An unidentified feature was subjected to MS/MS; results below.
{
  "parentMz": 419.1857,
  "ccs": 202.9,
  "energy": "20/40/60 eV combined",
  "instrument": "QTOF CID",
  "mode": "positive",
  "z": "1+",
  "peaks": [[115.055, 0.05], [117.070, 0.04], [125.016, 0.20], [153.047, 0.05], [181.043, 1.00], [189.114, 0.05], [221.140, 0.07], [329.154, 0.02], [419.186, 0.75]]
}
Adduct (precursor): [M+H]+. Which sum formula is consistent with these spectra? C21H27ClN4O3. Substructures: amide; methoxy; benzene ring; piperidine; pyrazole; aryl chloride. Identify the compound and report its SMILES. CCCc1cc(C(=O)N2CCCC(c3n[nH]cc3NC(=O)COC)C2)ccc1Cl. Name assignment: N-{3-[1-(4-chloro-3-propylbenzoyl)piperidin-3-yl]-1H-pyrazol-4-yl}-2-methoxyacetamide.
